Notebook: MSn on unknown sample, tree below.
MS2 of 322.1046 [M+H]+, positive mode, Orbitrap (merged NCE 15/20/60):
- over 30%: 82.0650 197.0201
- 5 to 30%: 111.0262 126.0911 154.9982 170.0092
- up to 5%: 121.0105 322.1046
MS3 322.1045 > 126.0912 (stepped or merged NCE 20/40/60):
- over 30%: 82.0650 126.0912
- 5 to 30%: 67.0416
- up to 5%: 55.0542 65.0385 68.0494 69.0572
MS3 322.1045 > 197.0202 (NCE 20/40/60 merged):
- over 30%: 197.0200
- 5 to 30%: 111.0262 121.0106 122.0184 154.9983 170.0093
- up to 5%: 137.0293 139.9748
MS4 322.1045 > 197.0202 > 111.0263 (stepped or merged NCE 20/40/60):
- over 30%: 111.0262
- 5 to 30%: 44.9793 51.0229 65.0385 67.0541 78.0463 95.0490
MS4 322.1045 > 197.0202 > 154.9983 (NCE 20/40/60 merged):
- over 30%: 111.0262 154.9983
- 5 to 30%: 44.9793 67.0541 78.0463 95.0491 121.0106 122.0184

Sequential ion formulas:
C15H20N3OS2+ -(C8H8N2S2)-> C7H12NO+
C15H20N3OS2+ -(C7H11NO)-> C8H9N2S2+ -(CH2N2)-> C7H7S2+
Composition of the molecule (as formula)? C15H19N3OS2
What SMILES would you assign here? Cc1ccc(-c2csc(NC(=O)CCC3CCNC3)n2)s1
